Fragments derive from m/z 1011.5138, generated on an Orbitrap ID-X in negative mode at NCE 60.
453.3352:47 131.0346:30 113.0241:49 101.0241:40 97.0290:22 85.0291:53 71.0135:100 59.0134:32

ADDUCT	[M-H]-
NEUTRAL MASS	1012.5243
FORMULA	C51H80O20
FRAGMENTS	453.3352 C30H45O3-, 113.0241 C5H5O3-, 101.0241 C4H5O3-, 85.0291 C4H5O2-, 71.0135 C3H3O2-
DIAGNOSTIC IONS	113.0241 = hexuronic-acid or hexose ring fragment, 59.0134 = acetate or sugar cross-ring ion
SMILES	C=C1CCC2(C(=O)O)CCC3(C)C(=CCC4C5(C)CCC(OC6OC(COC7OCC(O)C(OC8OCC(O)C(O)C8O)C7O)C(OC7OCC(O)C(O)C7O)C(O)C6O)C(C)(C)C5CCC43C)C2C1C
